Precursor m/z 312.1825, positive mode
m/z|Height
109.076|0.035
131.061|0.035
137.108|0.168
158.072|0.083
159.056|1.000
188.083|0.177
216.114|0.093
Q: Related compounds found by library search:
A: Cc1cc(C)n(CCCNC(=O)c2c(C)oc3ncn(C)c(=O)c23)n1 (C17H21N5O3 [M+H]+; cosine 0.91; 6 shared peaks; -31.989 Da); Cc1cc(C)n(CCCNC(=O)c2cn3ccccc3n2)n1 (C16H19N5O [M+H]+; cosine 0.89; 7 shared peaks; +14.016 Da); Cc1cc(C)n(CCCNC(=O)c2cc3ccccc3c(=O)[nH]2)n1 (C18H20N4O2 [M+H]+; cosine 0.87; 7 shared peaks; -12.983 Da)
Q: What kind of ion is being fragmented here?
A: [M+H]+
Q: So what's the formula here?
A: C17H21N5O
Q: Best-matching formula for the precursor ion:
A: C17H22N5O+
Q: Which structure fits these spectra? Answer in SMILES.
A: O=C(NCCCn1nc(C)cc1C)c1cn2ccc(C)cc2n1
Q: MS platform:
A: Bruker timsTOF Pro 2
Q: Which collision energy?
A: 40 eV
Q: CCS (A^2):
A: 177.4
